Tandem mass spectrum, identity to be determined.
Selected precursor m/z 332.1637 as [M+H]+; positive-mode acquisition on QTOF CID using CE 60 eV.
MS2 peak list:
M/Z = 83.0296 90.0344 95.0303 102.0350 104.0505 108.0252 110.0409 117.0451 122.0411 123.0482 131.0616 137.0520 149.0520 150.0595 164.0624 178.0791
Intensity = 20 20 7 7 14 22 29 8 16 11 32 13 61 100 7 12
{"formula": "C15H18FN7O", "smiles": "Cc1nnnn1-c1cc(NCc2nc(CC(C)C)no2)ccc1F"}
